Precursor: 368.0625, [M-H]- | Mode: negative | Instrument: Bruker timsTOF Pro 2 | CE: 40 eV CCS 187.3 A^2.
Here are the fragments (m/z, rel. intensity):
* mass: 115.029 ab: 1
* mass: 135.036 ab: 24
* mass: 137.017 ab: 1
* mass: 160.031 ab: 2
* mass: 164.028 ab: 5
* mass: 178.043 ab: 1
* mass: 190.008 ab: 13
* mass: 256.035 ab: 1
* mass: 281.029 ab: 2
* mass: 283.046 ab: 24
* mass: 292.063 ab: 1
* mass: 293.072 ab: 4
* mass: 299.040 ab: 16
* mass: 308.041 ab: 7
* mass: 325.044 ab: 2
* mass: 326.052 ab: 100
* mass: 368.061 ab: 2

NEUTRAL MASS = 369.0696
NEUTRAL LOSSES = C2H2O (ketene) to 326.052
FORMULA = C17H12FN5O2S
NAME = N-(2-acetamido-1,3-benzothiazol-6-yl)-6-fluoro-1H-1,3-benzodiazole-4-carboxamide
SMILES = C(=O)(Nc1ccc2nc(NC(C)=O)sc2c1)c1cc(F)cc2[nH]cnc12
